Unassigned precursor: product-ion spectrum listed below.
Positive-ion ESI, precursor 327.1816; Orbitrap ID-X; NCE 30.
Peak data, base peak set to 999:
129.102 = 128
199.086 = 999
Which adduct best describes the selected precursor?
[M+H]+
Give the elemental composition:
C18H22N4O2
Tentative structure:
CCc1cc(NC(=O)N2CCCC(C(N)=O)C2)c2ccccc2n1
